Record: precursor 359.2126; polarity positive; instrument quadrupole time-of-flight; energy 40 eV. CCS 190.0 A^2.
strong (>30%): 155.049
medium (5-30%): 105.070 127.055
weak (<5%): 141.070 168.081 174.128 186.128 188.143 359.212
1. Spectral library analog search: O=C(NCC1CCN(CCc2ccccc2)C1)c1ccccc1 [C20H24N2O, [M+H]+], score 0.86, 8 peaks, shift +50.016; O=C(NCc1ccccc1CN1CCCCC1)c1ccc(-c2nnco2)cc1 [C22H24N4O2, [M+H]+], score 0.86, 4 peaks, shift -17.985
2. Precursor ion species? [M+H]+
3. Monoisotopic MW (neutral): 358.2045
4. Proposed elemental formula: C24H26N2O
5. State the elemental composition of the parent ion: C24H27N2O+
6. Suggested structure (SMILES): O=C(NCC1CCN(CCc2ccccc2)C1)c1ccc2ccccc2c1
